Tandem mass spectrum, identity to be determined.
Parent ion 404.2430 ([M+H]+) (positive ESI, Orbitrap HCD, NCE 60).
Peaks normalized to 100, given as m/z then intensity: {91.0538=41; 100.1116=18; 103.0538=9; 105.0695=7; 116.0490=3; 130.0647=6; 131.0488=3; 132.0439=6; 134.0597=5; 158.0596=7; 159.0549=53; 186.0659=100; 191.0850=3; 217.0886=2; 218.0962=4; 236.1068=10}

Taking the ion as [M+H]+, the neutral mass is 404.2430 - 1.0073 = 403.2357 Da.
Mass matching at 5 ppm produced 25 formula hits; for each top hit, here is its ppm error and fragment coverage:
C23H33NO5 -0.4 ppm, 38%
C18H33F4NO4 +2.9 ppm, 43%
C24H34FNOS +3.0 ppm, 39%
C24H29N5O -3.7 ppm, 100%
C16H31ClFN9 -4.4 ppm, 94%
The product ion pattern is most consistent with C24H29N5O (mass error -3.7 ppm, RDBE 13).
Assign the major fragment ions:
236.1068 C16H14NO+, loss of C8H16N4
186.0659 C10H8N3O+, loss of C14H22N2
159.0549 C9H7N2O+, loss of C15H23N3
105.0695 C8H9+, loss of C16H21N5O
103.0538 C8H7+, loss of C16H23N5O
100.1116 C6H14N+, loss of C18H16N4O
91.0538 C7H7+, loss of C17H23N5O; benzyl/tropylium
Proposed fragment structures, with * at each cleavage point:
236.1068 *Cc1ccccc1C(=O)NCC(*)c1ccccc1
186.0659 *C(=O)c1ccccc1Cn1cncn1
105.0695 *CC(*)c1ccccc1
103.0538 *CC(*)c1ccccc1
Formula C24H29N5O - structure CC1CCN(C(CNC(=O)c2ccccc2Cn2cncn2)c2ccccc2)CC1.
